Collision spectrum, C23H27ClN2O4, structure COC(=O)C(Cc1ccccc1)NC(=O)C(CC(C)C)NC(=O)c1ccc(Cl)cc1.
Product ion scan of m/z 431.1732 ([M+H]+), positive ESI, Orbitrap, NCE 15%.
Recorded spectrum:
strong (>30%): 180.1018
medium (5-30%): 120.0808 224.0838 252.0783
